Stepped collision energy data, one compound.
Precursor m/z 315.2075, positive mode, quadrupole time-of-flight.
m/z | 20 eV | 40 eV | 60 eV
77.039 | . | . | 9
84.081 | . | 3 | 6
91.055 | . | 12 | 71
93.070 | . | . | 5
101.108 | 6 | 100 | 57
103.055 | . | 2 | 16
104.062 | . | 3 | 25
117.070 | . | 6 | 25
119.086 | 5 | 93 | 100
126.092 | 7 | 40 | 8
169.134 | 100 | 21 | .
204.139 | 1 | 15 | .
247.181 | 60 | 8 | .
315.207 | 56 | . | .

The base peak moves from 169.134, C9H17N2O+, at the lowest energy to 119.086, C9H11+, at the highest.
So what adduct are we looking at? [M+H]+
Interpreted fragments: 247.181 C15H23N2O+, 204.139 C13H18NO+, 169.134 C9H17N2O+, 126.092 C7H12NO+, 119.086 C9H11+, 117.070 C9H9+, 104.062 C8H8+, 103.055 C8H7+
Which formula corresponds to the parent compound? C19H26N2O2
Any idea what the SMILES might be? CCc1ccc(CC(=O)N2CCCN(C(=O)C3CC3)CC2)cc1
